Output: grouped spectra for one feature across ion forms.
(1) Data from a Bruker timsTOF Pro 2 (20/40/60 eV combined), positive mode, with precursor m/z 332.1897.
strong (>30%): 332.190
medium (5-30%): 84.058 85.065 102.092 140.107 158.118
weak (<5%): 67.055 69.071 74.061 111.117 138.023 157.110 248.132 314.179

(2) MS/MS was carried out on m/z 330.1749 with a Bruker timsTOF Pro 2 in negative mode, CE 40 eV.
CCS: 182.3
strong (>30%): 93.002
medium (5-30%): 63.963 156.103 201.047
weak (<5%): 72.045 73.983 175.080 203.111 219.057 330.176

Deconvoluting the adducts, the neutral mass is 331.1824 from 332.1897 as [M+H]+, 331.1822 from 330.1749 as [M-H]-.
Formula	C16H29NO4S
Fragments	from the [M-H]- precursor, 203.111 C10H19O2S-, 201.047 C8H11NO3S-, 156.103 C8H14NO2-, 93.002 C2H5O2S-, 63.963 O2S-
Smiles	CC1(C)CCC(S(=O)(=O)C(C)C(=O)NCC2CCCO2)CC1
